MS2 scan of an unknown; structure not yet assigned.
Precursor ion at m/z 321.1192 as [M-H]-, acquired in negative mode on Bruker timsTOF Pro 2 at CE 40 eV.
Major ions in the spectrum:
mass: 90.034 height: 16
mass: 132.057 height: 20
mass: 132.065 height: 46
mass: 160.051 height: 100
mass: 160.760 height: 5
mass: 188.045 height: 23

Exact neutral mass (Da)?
322.1277
Calculated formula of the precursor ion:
C14H17N4O5-
Which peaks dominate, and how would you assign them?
188.045 C9H6N3O2-; 160.051 C8H6N3O-; 132.065 C5H10NO3-; 132.057 C7H6N3-; 90.034 C6H4N-
Fragment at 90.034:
C6H4N-
What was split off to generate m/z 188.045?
C5H11NO3
Formula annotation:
C14H18N4O5
Unsaturation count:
8
Which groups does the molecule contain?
carboxylic acid; amide; methoxy; pyrazole; pyrimidine
Annotated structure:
COCCN(CC(=O)O)C(=O)Cc1c(C)[nH]c2ccnn2c1=O
Compound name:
2-[N-(2-methoxyethyl)-2-{5-methyl-7-oxo-4H,7H-pyrazolo[1,5-a]pyrimidin-6-yl}acetamido]acetic acid
